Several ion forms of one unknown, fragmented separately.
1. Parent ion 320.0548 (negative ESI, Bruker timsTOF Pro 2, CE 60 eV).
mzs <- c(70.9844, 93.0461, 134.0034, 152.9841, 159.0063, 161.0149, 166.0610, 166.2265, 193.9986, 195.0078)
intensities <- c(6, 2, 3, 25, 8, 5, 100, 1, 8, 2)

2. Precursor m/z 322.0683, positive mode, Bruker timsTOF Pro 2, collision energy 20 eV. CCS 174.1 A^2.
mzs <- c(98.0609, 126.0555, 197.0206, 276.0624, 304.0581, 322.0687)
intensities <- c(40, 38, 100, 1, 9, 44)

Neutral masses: 321.0621 from 320.0548 as [M-H]-; 321.0610 from 322.0683 as [M+H]+.
formula: C14H15N3O2S2
fragments: from the [M+H]+ precursor, 304.0581 C14H14N3OS2+, 197.0206 C8H9N2S2+, 126.0555 C6H8NO2+, 98.0609 C5H8NO+
smiles: Cc1ccc(-c2csc(NC(=O)CN3CCCC3=O)n2)s1
name: N-[4-(5-methylthiophen-2-yl)-1,3-thiazol-2-yl]-2-(2-oxopyrrolidin-1-yl)acetamide
